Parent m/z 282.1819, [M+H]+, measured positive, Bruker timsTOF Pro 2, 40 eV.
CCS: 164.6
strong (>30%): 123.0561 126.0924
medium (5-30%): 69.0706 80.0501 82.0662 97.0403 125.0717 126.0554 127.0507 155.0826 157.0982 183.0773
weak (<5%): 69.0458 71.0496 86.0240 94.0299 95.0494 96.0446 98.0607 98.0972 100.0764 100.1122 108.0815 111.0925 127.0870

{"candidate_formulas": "C14H23N3O3 (+2.4 ppm), C9H24ClN7O (+5.5 ppm), C8H24N7O2P (+6.1 ppm), C14H26ClF2N (+8.7 ppm); 11 CHNOPSFCl formulas within 10 ppm", "formula": "C14H23N3O3", "fragments": "155.0826 C7H11N2O2+; 126.0924 C7H12NO+; 123.0561 C6H7N2O+", "groups": "lactam, urea, piperidine, morpholine", "smiles": "CN(C(=O)N1CCC2OCC(=O)NC2C1)C1CCCC1"}
